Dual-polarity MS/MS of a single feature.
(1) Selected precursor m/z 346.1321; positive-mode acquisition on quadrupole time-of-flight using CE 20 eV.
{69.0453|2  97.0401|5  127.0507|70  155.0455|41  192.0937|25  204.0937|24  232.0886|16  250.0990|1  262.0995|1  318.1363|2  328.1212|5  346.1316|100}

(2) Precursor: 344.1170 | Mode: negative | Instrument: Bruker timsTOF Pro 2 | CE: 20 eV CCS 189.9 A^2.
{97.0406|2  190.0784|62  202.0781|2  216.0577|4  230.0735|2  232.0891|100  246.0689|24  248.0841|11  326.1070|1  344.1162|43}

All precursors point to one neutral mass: 345.1248 from 346.1321 as [M+H]+; 345.1243 from 344.1170 as [M-H]-.
formula: C16H16FN5O3
fragments: from the [M-H]- precursor, 248.0841 C12H11FN3O2-, 246.0689 C12H9FN3O2-, 232.0891 C12H11FN3O-, 216.0577 C11H7FN3O-, 190.0784 C10H9FN3-
smiles: Cc1ccc(F)c(-c2cc(NC(=O)COCc3nc(C)no3)[nH]n2)c1
